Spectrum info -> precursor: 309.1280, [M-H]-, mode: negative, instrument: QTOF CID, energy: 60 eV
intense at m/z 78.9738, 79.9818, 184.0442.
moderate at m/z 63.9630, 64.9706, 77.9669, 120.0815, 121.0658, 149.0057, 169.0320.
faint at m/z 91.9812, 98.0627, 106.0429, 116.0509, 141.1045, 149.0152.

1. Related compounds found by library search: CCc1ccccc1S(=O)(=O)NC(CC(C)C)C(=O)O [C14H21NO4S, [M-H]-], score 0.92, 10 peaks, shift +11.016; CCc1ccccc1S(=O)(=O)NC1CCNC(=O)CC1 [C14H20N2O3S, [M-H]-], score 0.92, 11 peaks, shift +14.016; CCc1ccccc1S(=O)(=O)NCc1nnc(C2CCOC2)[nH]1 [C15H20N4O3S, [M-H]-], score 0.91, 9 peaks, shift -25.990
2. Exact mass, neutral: 310.1351
3. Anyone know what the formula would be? C15H22N2O3S
4. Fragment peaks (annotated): 184.0442 C8H10NO2S-; 169.0320 C8H9O2S-; 149.0057 C8H5OS-; 79.9818 H2NO2S-; 78.9738 HNO2S-; 77.9669 NO2S-; 64.9706 HO2S-; 63.9630 O2S-
5. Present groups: lactam; sulfonamide; benzene ring
6. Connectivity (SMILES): CCc1ccccc1S(=O)(=O)NCC1CCN(C)C(=O)C1
